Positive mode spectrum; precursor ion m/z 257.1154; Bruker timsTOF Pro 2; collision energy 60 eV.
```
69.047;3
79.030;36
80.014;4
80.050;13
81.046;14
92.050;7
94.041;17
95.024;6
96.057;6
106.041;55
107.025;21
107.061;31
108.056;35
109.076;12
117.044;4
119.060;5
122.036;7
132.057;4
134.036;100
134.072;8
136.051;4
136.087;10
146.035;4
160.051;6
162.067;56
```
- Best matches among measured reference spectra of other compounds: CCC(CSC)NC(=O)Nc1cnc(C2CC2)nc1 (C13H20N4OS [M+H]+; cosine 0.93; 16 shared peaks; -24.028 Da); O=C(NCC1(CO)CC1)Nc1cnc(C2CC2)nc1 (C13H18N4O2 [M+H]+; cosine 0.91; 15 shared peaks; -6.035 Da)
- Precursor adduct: [M+H]+
- Suggest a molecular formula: C12H12N6O
- The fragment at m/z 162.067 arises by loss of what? C4H5N3
- IHD? 10
- What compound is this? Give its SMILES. Nc1nccnc1C(=O)Nc1cnc(C2CC2)nc1
